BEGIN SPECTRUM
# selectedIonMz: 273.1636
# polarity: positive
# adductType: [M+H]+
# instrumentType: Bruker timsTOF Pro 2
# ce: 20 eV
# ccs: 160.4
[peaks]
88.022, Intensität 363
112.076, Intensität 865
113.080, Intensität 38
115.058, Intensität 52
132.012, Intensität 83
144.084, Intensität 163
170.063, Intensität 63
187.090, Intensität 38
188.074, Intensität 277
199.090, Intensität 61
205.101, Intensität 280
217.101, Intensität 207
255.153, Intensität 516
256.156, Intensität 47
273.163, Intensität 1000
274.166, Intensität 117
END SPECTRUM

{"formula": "C13H24N2O2S", "smiles": "CC1CCN(C(=O)N2CCS(=O)C(C)(C)CC2)C1"}
